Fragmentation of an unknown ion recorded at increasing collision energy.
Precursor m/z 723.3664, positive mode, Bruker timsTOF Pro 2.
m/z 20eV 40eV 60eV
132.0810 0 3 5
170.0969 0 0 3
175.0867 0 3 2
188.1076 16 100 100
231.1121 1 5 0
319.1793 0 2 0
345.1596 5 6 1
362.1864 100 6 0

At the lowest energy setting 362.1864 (C22H24N3O2+) is the base peak; at the highest, 188.1076 (C12H14NO+) is.
ADDUCT: [2M+H]+
FRAGMENTS: 362.1864 C22H24N3O2+, 188.1076 C12H14NO+
FORMULA: C22H23N3O2
SMILES: Cc1ccc2[nH]c(C(=O)NC(C)c3cccc(N4CCCC4=O)c3)cc2c1
